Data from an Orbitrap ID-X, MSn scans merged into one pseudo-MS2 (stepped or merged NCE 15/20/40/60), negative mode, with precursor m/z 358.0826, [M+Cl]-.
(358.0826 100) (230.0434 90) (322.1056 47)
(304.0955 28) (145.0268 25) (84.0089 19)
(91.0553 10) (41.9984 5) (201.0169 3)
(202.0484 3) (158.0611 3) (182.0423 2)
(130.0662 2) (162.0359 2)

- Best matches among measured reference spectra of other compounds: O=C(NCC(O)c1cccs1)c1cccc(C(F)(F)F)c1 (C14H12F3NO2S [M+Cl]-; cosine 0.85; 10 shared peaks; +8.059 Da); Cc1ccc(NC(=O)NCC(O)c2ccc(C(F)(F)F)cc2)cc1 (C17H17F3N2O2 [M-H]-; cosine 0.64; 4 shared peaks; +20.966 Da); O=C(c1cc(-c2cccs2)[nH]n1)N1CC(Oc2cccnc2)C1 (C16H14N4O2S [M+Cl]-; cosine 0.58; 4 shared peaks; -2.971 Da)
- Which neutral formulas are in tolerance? C17H16F3NO2 (-0.4 ppm), C8H18F4N5O2P (-0.7 ppm), C12H14FN7O3 (-3.1 ppm), C12H19F6NS (-3.2 ppm); 28 CHNOPSFCl formulas within 5 ppm
- Candidate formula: C17H16F3NO2
- Top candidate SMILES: O=C(NCC(O)Cc1ccccc1)c1cccc(C(F)(F)F)c1
